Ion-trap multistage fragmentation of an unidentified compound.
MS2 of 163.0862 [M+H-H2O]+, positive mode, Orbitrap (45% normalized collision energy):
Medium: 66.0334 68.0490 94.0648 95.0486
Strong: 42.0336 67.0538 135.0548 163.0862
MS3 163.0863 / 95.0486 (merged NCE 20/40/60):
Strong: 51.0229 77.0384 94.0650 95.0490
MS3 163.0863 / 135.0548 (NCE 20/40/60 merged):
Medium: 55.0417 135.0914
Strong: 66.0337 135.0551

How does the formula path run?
C9H11N2O+, minus C2H4 gives C7H7N2O+
Best-fit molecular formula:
C9H12N2O2
Compound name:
1-METHYL-4,5,6,7-TETRAHYDRO-1H-INDAZOLE-3-CARBOXYLIC ACID
Annotated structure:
Cn1nc(C(=O)O)c2c1CCCC2
